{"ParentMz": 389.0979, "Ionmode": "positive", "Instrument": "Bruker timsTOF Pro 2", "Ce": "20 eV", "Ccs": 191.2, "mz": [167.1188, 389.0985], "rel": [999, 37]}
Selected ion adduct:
[M+H]+
Which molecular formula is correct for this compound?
C18H21BrN4O
What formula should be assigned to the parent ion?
C18H22BrN4O+
Major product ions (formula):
167.1188 C9H15N2O+
Molecule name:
7-bromo-N-{[1-(2-methoxyethyl)-3,5-dimethyl-1H-pyrazol-4-yl]methyl}quinolin-4-amine
Proposed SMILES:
COCCn1nc(C)c(CNc2ccnc3cc(Br)ccc23)c1C
